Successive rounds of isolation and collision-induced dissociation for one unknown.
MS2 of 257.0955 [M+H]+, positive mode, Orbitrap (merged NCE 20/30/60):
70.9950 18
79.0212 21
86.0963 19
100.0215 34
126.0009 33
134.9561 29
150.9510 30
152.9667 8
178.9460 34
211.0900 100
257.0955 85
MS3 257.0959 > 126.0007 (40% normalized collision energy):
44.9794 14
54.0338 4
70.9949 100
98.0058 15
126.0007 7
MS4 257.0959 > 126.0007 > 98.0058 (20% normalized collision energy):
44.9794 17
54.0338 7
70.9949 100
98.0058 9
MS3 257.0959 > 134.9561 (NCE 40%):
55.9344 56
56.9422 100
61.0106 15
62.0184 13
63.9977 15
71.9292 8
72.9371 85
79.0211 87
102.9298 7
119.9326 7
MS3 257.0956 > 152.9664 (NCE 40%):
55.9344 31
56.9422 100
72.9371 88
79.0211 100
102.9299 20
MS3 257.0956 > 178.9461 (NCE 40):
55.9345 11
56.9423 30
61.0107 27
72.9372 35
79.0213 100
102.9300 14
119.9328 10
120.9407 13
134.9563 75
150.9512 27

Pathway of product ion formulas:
C11H17N2O3S+ -(C6H13NO2)-> C5H4NOS+ -(CO)-> C4H4NS+
Formula	C11H16N2O3S
Smiles	Cc1ncsc1C(=O)NC(C(=O)O)C(C)(C)C
